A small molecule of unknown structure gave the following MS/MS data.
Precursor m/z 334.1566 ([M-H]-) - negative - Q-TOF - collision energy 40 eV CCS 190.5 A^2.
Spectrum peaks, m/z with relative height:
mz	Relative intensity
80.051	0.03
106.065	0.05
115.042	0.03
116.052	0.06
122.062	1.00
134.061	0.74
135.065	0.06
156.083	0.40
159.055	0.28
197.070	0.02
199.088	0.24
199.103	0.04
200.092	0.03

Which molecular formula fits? C20H21N3O2
What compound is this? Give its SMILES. C=CCn1cc(C(=O)NCc2c(C)cc(C)[nH]c2=O)c2ccccc21
